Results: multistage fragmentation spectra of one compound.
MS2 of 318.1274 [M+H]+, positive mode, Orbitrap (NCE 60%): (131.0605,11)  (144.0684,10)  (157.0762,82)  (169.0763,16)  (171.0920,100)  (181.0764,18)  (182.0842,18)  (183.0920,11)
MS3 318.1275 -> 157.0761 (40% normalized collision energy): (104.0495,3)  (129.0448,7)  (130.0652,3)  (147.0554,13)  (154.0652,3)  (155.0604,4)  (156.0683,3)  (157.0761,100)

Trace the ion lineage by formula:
C16H20N3O2S+ -(C6H11NO2S)-> C10H9N2+
1. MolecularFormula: C16H19N3O2S
2. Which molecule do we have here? 2-[1-(cyclopropanesulfonyl)piperidin-4-yl]-1,8-naphthyridine
3. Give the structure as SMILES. O=S(=O)(C1CC1)N1CCC(c2ccc3cccnc3n2)CC1
